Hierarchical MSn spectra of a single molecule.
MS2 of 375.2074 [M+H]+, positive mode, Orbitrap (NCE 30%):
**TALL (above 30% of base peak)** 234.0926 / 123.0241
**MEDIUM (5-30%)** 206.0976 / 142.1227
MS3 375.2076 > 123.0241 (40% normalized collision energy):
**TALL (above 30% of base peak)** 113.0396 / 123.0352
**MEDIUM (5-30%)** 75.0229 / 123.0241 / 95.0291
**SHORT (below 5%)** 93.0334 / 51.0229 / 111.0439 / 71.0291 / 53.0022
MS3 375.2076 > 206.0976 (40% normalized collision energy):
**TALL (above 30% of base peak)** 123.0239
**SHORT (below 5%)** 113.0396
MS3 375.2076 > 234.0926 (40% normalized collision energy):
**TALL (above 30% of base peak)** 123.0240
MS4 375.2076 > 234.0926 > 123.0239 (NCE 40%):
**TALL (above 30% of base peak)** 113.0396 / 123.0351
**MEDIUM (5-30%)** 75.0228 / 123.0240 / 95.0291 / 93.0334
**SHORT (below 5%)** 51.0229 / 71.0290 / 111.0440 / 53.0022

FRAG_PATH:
C21H28FN2O3+ -(C14H24N2O2)-> C7H4FO+
C21H28FN2O3+ -(C9H15NO2)-> C12H13FNO+
C21H28FN2O3+ -(C8H15NO)-> C13H13FNO2+ -(C6H9NO)-> C7H4FO+
Q: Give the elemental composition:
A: C21H27FN2O3
Q: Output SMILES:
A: O=C(c1ccc(F)cc1)N1CCCC(C(=O)N2CCOC3CCCCC32)C1
Q: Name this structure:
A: 4-[1-(4-fluorobenzoyl)piperidine-3-carbonyl]-octahydro-2H-1,4-benzoxazine
